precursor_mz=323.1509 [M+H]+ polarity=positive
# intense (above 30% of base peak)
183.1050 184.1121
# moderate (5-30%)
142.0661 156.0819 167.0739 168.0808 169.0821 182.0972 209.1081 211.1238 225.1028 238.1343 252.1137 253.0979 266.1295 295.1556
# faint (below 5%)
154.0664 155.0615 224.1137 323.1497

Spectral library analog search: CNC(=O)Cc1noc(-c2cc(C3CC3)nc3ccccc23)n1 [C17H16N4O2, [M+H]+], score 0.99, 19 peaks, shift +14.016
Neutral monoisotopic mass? 322.1430
Which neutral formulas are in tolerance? C12H23ClF4N2O (+0.4 ppm), C18H18N4O2 (+2.0 ppm), C15H24F2O3S (+6.8 ppm), C16H17F3N4 (+9.6 ppm); 39 CHNOPSFCl formulas within 10 ppm
Which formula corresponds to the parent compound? C18H18N4O2
Precursor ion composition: C18H19N4O2+
Fragmentation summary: 252.1137 C15H14N3O+, 184.1121 C13H14N+, 183.1050 C13H13N+
double_bond_equivalents: 12
Connectivity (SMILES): CNC(=O)Cc1noc(-c2cc(C3CC3)nc3ccc(C)cc23)n1
Which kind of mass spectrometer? Bruker timsTOF Pro 2
CE: 40 eV
Collision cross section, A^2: 182.7
